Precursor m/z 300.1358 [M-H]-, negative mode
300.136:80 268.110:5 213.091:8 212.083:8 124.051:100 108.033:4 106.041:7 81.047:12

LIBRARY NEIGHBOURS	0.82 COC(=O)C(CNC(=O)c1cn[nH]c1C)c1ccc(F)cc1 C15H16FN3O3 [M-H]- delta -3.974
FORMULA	C16H19N3O3
FRAGMENTS	268.110 C15H14N3O2-; 212.083 C12H10N3O-; 124.051 C5H6N3O-; 108.033 C5H4N2O-; 106.041 C5H4N3-; 81.047 C4H5N2-
SMILES	COC(=O)C(C)C(NC(=O)c1cn[nH]c1C)c1ccccc1
INSTRUMENT	Bruker timsTOF Pro 2
COLLISION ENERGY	20 eV
CCS	178.1
